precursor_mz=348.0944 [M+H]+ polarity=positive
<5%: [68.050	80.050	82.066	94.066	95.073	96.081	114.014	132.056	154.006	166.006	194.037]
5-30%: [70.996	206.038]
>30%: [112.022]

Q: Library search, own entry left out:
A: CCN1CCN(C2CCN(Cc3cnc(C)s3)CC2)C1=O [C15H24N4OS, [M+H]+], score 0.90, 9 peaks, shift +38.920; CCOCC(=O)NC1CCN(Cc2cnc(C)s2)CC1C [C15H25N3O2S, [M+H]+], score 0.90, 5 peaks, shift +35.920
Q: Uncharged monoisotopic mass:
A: 347.0859
Q: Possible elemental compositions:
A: C17H18ClN3OS (+3.5 ppm), C18H16F2NO2P (-4.5 ppm), C10H12F3N9S (-5.0 ppm); 87 CHNOPSFCl formulas within 10 ppm
Q: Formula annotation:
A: C17H18ClN3OS
Q: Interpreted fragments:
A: 112.022 C5H6NS+, 94.066 C6H8N+, 68.050 C4H6N+
Q: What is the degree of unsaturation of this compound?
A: 10
Q: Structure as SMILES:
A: C(c1cnc(C)s1)N1CCC(c2nc3cc(Cl)ccc3o2)CC1
Q: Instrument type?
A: Bruker timsTOF Pro 2
Q: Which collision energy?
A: 60 eV
Q: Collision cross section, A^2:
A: 180.6
